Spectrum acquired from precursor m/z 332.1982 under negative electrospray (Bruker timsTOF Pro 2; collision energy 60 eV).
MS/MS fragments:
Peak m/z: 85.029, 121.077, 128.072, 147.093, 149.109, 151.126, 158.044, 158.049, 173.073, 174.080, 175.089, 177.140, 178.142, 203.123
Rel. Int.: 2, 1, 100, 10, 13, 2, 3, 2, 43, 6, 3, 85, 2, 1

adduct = [M-H]-
formula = C18H27N3O3
smiles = CCC(C)c1nc(C)c(CC(=O)N2CCC(C)(C(=O)O)C2)c(C)n1
